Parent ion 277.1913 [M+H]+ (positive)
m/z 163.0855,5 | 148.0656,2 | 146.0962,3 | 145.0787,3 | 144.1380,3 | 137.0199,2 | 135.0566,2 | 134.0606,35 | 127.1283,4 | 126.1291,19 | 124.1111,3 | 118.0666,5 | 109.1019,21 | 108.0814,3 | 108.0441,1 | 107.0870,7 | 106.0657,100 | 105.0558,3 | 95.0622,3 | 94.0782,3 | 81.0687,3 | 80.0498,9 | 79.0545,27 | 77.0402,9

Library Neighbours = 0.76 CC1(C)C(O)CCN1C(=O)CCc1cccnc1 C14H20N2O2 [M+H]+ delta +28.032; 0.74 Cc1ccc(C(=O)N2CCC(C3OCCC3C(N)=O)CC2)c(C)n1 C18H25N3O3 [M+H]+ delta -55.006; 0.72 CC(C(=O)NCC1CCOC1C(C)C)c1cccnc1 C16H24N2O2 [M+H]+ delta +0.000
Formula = C16H24N2O2
Precursor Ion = C16H25N2O2+
Groups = amide; alcohol
Smiles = CC1CCC(O)(CNC(=O)c2[nH]ccc2C2CC2)CC1
Name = 3-cyclopropyl-N-[(1-hydroxy-4-methylcyclohexyl)methyl]-1H-pyrrole-2-carboxamide
Instrument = Bruker timsTOF Pro 2
Collision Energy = 40 eV
Ccs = 165.6
